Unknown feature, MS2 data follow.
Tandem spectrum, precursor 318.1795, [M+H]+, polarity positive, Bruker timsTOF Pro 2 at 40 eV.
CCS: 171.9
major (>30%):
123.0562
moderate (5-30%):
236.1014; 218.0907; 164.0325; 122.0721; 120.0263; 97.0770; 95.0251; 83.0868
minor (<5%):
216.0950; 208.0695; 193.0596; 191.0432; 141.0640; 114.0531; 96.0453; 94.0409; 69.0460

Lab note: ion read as [M+H]+, so M = 318.1795 - 1.0073 = 317.1722 Da.
23 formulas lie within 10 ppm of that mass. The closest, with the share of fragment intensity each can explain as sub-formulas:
C10H20FN9O2 -0.6 ppm, 97%
C15H22F3N3O +2.3 ppm, 100%
C13H19N9O +3.0 ppm, 97%
C17H23N3O3 -5.4 ppm, 97%
The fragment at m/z 120.0263 argues against C13H19N9O, since only C15H22F3N3O gives a fit, namely C4H4F2NO+.
C15H22F3N3O explains the most fragment signal, so it is taken as the formula (+2.3 ppm, 5 rings plus double bonds).
Fragment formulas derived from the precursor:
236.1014 C9H13F3N3O+, loss of C6H10
218.0907 C9H11F3N3+, loss of C6H12O
164.0325 C6H5F3NO+, loss of C9H18N2
123.0562 C6H7N2O+, loss of C9H16F3N
120.0263 C4H4F2NO+, loss of C11H19FN2
97.0770 C5H9N2+, loss of C10H14F3NO
95.0251 C4H3N2O+, loss of C11H20F3N
83.0868 C6H11+, loss of C9H12F3N3O
These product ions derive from CCn1cc(C(=O)N(CCC(F)(F)F)C2CCCCC2)cn1, molecular formula C15H22F3N3O.
Isomers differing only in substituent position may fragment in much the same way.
